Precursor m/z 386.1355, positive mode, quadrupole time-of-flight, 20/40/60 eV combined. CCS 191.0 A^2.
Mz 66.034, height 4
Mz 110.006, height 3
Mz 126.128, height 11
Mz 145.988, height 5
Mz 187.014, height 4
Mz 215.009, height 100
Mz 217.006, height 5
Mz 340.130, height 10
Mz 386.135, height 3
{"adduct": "[M+H]+", "candidate_formulas": "C13H20F4N5O2P (-2.2 ppm), C14H20ClF4N5O (-2.7 ppm), C17H21F2N3O3S (+2.7 ppm), C15H29FNO3PS2 (-7.3 ppm); 116 CHNOPSFCl formulas within 10 ppm", "formula": "C17H21F2N3O3S", "smiles": "Cn1nc(C(F)F)c2cc(C(=O)NC(CC3CCCCC3)C(=O)O)sc21", "name": "(2S)-3-cyclohexyl-2-{[3-(difluoromethyl)-1-methyl-1H-thieno[2,3-c]pyrazol-5-yl]formamido}propanoic acid"}
